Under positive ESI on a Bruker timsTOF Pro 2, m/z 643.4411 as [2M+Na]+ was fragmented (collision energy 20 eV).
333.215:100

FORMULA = C17H30N2O3
FRAGMENTS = 333.215 C17H30N2NaO3+
